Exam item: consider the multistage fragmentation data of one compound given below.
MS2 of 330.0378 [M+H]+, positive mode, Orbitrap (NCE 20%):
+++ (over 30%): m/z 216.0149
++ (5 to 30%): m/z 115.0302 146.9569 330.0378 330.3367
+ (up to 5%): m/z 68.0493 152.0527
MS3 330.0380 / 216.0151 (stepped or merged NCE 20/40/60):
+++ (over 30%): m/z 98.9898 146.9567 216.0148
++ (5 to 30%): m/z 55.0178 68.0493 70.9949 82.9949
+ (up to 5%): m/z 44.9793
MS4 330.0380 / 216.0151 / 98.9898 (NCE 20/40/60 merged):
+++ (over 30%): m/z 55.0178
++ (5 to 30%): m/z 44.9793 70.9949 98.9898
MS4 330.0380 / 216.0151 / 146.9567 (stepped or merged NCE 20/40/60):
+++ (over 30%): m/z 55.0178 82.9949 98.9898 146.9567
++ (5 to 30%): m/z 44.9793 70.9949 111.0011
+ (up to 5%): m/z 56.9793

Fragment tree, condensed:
C12H13FN3O3S2+, minus C4H3FN2O gives C8H10NO2S2+, minus C4H7N gives C4H3O2S2+
Which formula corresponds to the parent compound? C12H12FN3O3S2. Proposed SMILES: c1csc(S(=O)(=O)N2CCC(Oc3ncc(F)cn3)C2)c1.
